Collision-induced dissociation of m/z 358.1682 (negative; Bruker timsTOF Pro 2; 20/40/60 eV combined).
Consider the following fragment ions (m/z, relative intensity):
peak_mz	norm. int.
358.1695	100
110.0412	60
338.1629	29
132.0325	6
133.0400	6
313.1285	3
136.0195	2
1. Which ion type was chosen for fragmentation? [M-H]-
2. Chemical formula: C18H22FN5O2
3. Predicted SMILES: CN1C(=O)CCC(CNC(=O)Cc2ncccc2F)C1c1cnn(C)c1
